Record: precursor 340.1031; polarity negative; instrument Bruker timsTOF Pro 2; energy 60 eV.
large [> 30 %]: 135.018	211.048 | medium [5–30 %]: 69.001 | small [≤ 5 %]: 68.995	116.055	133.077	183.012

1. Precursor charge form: [M-H]-
2. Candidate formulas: C14H14F3N5O2 (+1.2 ppm), C17H21F2NS2 (+5.9 ppm), C7H19F4N7S2 (+7.1 ppm); 67 CHNOPSFCl formulas within 10 ppm
3. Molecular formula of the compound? C14H14F3N5O2
4. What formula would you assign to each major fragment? 211.048 C10H6F3N2-; 135.018 C4H2F3N2-; 68.995 CF3-
5. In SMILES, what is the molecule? NC(=O)NCC(=O)NCc1ccc(-n2ccc(C(F)(F)F)n2)cc1
6. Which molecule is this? 2-(carbamoylamino)-N-({4-[3-(trifluoromethyl)-1H-pyrazol-1-yl]phenyl}methyl)acetamide
